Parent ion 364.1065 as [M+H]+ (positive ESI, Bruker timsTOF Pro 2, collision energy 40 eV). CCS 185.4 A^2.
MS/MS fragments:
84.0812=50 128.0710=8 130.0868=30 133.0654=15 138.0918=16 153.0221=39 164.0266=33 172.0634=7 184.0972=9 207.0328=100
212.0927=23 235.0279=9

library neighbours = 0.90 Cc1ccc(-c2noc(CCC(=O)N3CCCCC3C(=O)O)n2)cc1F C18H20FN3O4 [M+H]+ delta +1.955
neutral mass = 363.0986
formula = C17H18ClN3O4
precursor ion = C17H19ClN3O4+
smiles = O=C(O)C1CCCCN1C(=O)CCc1nc(-c2ccc(Cl)cc2)no1
name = (2R)-1-{3-[3-(4-chlorophenyl)-1,2,4-oxadiazol-5-yl]propanoyl}piperidine-2-carboxylic acid
